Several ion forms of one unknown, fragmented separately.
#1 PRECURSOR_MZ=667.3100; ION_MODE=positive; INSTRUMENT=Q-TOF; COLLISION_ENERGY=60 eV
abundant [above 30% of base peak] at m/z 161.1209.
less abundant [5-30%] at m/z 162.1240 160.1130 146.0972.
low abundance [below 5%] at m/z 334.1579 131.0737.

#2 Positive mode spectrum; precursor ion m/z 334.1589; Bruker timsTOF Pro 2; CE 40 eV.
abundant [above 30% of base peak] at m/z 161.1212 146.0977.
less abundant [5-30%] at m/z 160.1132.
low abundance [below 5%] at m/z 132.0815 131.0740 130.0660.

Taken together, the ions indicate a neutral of 333.1514 from 667.3100 as [2M+H]+, 333.1516 from 334.1589 as [M+H]+.
Formula	C17H23N3O2S
Fragments	from the [M+H]+ precursor, 161.1212 C11H15N+, 160.1132 C11H14N+, 146.0977 C10H12N+, 132.0815 C9H10N+
Smiles	CCc1cccc2c1N(S(=O)(=O)c1cn(C(C)C)cn1)CCC2
